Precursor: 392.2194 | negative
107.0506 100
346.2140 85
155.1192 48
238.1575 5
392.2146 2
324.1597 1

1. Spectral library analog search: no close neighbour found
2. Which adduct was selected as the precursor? [M+HCOO]-
3. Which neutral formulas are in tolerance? C19H29N3O3 (+0.9 ppm), C14H30ClN7O (+3.3 ppm), C19H29F4N (-7.0 ppm), C17H28F3N3O (+7.9 ppm), C14H27F2N7O (-9.6 ppm); 19 CHNOPSFCl formulas within 10 ppm
4. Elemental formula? C19H29N3O3
5. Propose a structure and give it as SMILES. CCNC(=O)C1CCCN(C(=O)NC(C)COc2cccc(C)c2)C1
6. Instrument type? Bruker timsTOF Pro 2
7. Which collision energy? 20 eV
8. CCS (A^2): 199.2
